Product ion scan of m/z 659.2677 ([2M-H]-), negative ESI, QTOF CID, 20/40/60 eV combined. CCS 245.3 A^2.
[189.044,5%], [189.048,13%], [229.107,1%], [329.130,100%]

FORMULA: C18H19FN2O3
